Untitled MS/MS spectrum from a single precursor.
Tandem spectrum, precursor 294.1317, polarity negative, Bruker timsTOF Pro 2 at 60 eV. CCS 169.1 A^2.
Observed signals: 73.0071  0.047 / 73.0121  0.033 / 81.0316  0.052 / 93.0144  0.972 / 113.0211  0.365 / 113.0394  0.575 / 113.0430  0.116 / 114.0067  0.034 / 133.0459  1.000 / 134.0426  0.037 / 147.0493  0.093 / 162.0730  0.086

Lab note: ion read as [M-H]-, so M = 294.1317 + 1.0073 = 295.1390 Da.
We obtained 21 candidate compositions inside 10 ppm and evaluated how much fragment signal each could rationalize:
C11H25N3O2S2 +0.5 ppm, 82%
C16H19F2NO2 +2.0 ppm, 97%
C16H22FNOS -5.5 ppm, 87%
C19H18FNO +5.9 ppm, 82%
C16H22FNOS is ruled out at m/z 113.0211, a fragment that C16H19F2NO2 explains as C6H3F2-.
best_formula=C16H19F2NO2 ppm_error=+2.0 rdbe=7
Annotated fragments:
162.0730 C10H9FN-, loss of C6H9FO2
147.0493 C9H6FN-, loss of C7H12FO2
133.0459 C9H6F-, loss of C7H12FNO2
113.0394 C9H5-, loss of C7H13F2NO2
113.0211 C6H3F2-, loss of C10H15NO2
93.0144 C6H2F-, loss of C10H16FNO2
73.0071 C6H-, loss of C10H17F2NO2
Cleavage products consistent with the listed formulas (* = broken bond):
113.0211 *c1ccc(F)cc1F
In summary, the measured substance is O=C(NCC1(c2ccc(F)cc2F)CC1)C1(O)CCCC1, of composition C16H19F2NO2.
